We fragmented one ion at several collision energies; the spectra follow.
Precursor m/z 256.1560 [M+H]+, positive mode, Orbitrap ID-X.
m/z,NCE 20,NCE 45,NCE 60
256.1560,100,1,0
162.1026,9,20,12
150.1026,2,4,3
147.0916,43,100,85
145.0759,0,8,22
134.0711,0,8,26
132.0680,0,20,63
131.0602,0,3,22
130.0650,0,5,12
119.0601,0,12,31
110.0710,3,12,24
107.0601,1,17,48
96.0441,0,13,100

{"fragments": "162.1026 C9H12N3+; 147.0916 C9H11N2+; 145.0759 C9H9N2+; 134.0711 C7H8N3+; 132.0680 C8H8N2+; 131.0602 C8H7N2+; 130.0650 C9H8N+; 119.0601 C7H7N2+", "formula": "C14H17N5", "smiles": "Cc1cc(NC2CCN(c3ccccn3)C2)ncn1"}
